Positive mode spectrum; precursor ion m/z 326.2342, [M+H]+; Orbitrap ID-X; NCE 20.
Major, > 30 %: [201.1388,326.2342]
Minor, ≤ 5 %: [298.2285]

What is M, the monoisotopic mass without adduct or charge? 325.2266
Best-fit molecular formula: C19H27N5
Give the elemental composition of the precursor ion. C19H28N5+
Can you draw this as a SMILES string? CC(C)(C)c1cn(C2CC3CCC(C2)N3Cc2ccccn2)nn1
